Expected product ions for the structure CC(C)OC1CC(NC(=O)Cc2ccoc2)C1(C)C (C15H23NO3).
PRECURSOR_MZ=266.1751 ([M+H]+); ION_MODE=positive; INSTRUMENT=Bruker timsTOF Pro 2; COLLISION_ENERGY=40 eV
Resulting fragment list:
>30%:
81.0706 [C6H9+],79.0550 [C6H7+]
5-30%:
77.0393 [C6H5+]
<5%:
81.0349 [C5H5O+]
Collision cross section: 169.9
